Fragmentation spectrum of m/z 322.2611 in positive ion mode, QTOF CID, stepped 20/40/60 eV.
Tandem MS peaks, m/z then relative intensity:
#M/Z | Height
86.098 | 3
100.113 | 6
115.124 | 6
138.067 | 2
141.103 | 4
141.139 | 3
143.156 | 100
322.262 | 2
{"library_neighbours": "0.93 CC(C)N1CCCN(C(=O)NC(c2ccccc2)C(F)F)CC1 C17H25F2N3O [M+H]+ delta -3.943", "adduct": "[M+H]+", "neutral_mass": "321.2529", "candidate_formulas": "C14H32FN5O2 (-0.6 ppm), C15H36N3O2P (-2.1 ppm), C16H36ClN3O (-2.7 ppm), C17H31N5O (+3.0 ppm), C16H35NO5 (+7.2 ppm); 6 CHNOPSFCl formulas within 10 ppm", "formula": "C17H31N5O", "fragments": "143.156 C8H19N2+, 141.103 C7H13N2O+, 115.124 C6H15N2+, 100.113 C6H14N+, 86.098 C5H12N+", "smiles": "O=C(Nc1c(C)nn(C(C)C)c1C)N1CCCN(CCC)CC1"}
